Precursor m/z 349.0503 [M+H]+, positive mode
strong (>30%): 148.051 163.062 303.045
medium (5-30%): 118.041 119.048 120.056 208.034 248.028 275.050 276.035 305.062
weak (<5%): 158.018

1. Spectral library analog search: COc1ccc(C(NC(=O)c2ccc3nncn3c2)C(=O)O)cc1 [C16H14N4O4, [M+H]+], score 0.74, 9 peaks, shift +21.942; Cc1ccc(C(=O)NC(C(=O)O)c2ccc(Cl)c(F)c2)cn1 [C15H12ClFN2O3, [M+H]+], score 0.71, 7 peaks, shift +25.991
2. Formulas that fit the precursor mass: C15H10ClFN4O3 (+1.4 ppm), C15H12N2O6S (+4.1 ppm), C16H10F6S (+6.6 ppm), C21H7F3O2 (+9.2 ppm), C12H11ClF6N2O (-9.7 ppm); 131 CHNOPSFCl formulas within 10 ppm
3. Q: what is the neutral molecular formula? C15H10ClFN4O3
4. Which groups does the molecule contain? carboxylic acid; amide; benzene ring; pyridine; aryl fluoride; aryl chloride
5. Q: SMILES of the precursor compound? O=C(NC(C(=O)O)c1ccc(Cl)c(F)c1)c1ccc2nncn2c1
6. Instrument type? Bruker timsTOF Pro 2
7. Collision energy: 40 eV
8. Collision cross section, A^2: 187.8
